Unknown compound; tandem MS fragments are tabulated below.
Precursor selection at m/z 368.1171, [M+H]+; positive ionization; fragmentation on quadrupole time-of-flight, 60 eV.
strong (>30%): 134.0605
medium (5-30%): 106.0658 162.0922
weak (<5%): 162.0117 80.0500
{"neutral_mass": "367.1088", "precursor_ion": "C20H19ClN3O2+", "fragments": "162.0922 C10H12NO+, 134.0605 C8H8NO+, 106.0658 C7H8N+", "formula": "C20H18ClN3O2", "rdbe": "13", "groups": "amide, benzene ring, pyridine, aryl chloride", "smiles": "C1CCC(NC(=O)c2ccc(Cl)c3ncccc23)C(c2ccncc2)O1"}
